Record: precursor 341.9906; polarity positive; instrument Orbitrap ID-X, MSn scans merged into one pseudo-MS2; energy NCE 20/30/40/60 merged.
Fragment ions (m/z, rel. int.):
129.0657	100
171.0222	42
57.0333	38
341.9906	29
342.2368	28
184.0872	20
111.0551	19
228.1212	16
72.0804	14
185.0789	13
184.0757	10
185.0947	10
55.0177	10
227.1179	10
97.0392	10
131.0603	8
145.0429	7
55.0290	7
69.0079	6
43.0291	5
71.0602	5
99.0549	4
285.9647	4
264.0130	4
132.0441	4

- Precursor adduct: [M+H]+
- What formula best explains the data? C12H12BrN3O2S
- Canonical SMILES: CCc1nnc(SCC(=O)Nc2cccc(Br)c2)o1
